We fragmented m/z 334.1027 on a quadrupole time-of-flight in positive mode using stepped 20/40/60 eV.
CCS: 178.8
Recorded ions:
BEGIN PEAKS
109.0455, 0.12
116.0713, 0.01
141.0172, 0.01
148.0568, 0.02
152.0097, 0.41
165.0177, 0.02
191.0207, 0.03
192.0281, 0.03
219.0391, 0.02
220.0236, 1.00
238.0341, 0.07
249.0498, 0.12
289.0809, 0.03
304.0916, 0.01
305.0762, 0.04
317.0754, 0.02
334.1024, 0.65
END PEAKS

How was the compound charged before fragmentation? [M+H]+. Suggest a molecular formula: C16H16FN3O2S. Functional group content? amide; benzene ring; thiazole; aryl fluoride. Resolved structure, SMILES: CC1(C(N)=O)CN(C(=O)c2csc(Cc3cccc(F)c3)n2)C1.
